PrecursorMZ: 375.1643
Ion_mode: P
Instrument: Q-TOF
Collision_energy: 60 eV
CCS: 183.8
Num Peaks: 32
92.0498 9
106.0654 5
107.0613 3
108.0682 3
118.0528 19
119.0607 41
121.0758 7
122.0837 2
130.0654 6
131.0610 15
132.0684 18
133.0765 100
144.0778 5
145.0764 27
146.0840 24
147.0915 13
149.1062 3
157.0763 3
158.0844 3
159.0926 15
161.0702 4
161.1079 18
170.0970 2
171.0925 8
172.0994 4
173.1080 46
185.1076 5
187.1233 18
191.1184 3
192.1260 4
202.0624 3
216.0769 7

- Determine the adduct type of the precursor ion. [M+H]+
- Formula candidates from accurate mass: C16H21F3N4O3 (+1.2 ppm), C21H26O4S (+4.9 ppm), C9H18F4N10O2 (+5.3 ppm), C17H28FN2O2PS (-6.1 ppm), C14H29F2N2O3PS (-9.2 ppm); 94 CHNOPSFCl formulas within 10 ppm
- What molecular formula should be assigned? C16H21F3N4O3
- Translate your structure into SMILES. O=C(CNc1ccccc1N1CCC(O)CC1)NC(=O)NCC(F)(F)F
